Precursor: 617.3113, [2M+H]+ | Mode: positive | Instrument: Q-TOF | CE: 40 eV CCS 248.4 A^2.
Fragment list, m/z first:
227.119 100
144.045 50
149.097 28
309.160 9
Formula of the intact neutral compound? C19H20N2O2
Identify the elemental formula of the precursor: C38H41N4O4+
Can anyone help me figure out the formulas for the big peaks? 227.119 C14H15N2O+, 149.097 C10H13O+, 144.045 C9H6NO+
Detected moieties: amide, nitrile, benzene ring, piperidine, furan
What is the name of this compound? 3-methyl-4-[2-(5-methylfuran-2-yl)piperidine-1-carbonyl]benzonitrile
Proposed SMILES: Cc1ccc(C2CCCCN2C(=O)c2ccc(C#N)cc2C)o1
